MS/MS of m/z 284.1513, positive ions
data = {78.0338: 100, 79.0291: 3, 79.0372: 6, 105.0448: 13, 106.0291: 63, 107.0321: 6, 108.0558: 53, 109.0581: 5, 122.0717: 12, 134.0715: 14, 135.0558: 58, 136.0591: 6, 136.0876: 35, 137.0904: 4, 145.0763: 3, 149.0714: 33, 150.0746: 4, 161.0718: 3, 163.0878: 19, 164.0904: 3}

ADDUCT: [M+H]+
FORMULA: C15H17N5O
FRAGMENTS: 135.0558 C7H7N2O+; 106.0291 C6H4NO+; 78.0338 C5H4N+
SMILES: O=C(c1ccccn1)N1CCCN(c2ncccn2)CC1
INSTRUMENT: Bruker timsTOF Pro 2
COLLISION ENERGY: 40 eV
CCS: 157.4
